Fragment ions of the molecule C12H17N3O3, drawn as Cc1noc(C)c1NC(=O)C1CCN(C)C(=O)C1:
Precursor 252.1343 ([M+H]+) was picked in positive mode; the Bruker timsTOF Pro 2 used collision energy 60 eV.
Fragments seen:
strong (>30%): 84.0814 [C5H10N+] 94.0657 [C6H8N+] 96.0457 [C5H6NO+] 112.0763 [C6H10NO+]
medium (5-30%): 77.0396 78.0345 [C5H4N+] 80.0508 [C5H6N+] 82.0660 [C5H8N+] 93.0578 [C6H7N+] 95.0614 [C5H7N2+] 97.0394 [C4H5N2O+] 98.0610 [C5H8NO+] 110.0594 [C6H8NO+] 118.0529 [C7H6N2+] 121.0407 [C6H5N2O+] 121.0785 [C7H9N2+] 135.0547 [C7H7N2O+] 138.0802 [C7H10N2O+] 148.0886 [C8H10N3+]
